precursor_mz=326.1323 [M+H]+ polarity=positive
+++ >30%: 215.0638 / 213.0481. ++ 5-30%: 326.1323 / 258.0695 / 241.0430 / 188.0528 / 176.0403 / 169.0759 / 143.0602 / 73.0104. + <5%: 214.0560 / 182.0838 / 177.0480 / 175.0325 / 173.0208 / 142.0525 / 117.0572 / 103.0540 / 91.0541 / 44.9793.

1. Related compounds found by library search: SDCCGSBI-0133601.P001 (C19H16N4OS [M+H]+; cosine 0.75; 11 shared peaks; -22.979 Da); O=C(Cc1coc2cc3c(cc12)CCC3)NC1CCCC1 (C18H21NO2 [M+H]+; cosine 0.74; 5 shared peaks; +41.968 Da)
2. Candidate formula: C18H19N3OS
3. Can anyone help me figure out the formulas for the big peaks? 258.0695 C13H12N3OS+; 241.0430 C13H9N2OS+; 215.0638 C12H11N2S+; 213.0481 C12H9N2S+
4. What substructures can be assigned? amide; benzene ring; imidazole; thiazole
5. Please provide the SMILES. c1ccc(-c2cn3c(C)c(C(=O)NC4CCCC4)sc3n2)cc1
6. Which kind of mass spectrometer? Orbitrap ID-X
7. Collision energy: 60% (normalized)
